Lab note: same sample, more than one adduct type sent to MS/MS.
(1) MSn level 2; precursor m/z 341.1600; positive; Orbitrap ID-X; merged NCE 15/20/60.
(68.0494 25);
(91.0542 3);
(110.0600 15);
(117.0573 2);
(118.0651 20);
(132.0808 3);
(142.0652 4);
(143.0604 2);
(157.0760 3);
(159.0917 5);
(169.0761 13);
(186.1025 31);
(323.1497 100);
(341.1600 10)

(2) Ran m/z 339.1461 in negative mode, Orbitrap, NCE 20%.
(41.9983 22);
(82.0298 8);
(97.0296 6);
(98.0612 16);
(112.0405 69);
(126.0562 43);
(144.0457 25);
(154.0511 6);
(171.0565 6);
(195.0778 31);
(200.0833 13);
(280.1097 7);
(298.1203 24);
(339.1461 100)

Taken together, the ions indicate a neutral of 340.1527 from 341.1600 as [M+H]+; 340.1534 from 339.1461 as [M-H]-.
Composition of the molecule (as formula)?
C18H20N4O3
Which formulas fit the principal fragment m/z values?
from the [M-H]- precursor, 195.0778 C9H11N2O3-, 144.0457 C9H6NO-, 126.0562 C6H8NO2-, 98.0612 C5H8NO-, 41.9983 CNO-
Suggested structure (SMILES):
Cc1noc(C)c1CC(=O)NCC(O)c1ccc(-n2cccn2)cc1
